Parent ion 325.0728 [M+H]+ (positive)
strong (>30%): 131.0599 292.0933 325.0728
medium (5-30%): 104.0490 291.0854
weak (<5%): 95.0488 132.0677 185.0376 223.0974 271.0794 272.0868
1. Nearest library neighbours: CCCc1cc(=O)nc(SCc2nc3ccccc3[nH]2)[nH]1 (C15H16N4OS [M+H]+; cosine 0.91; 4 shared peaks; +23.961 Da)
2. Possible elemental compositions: C9H19Cl2FN2O5 (+0.1 ppm), C14H11F3N4S (-0.4 ppm), C12H14F2O8 (-0.5 ppm), C19H8N4O2 (+2.5 ppm), C11H18ClF4O2P (-4.3 ppm); 49 CHNOPSFCl formulas within 5 ppm
3. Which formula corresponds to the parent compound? C14H11F3N4S
4. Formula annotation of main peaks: 131.0599 C8H7N2+
5. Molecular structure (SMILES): [nH]1c(CSc2nc(C)cc(C(F)(F)F)n2)nc2ccccc12
6. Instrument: Orbitrap ID-X
7. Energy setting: merged NCE 20/45/60
